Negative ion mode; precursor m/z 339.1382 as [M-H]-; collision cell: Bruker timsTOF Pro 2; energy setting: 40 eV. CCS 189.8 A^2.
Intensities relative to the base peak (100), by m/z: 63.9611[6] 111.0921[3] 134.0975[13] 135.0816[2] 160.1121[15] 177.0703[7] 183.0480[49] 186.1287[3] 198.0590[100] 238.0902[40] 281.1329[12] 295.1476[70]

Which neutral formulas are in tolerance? C16H24N2O4S (-0.6 ppm), C17H25FN2S2 (+3.4 ppm), C16H27ClF2OS (+4.6 ppm), C12H26ClN4O3P (+7.0 ppm); 60 CHNOPSFCl formulas within 10 ppm. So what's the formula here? C16H24N2O4S. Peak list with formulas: 295.1476 C15H23N2O2S-, 281.1329 C14H21N2O2S-, 238.0902 C12H16NO2S-, 198.0590 C9H12NO2S-, 183.0480 C9H11O2S-, 177.0703 C6H13N2O2S-, 63.9611 O2S-. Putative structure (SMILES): CCCc1ccccc1S(=O)(=O)NC1CCN(CC(=O)O)CC1.
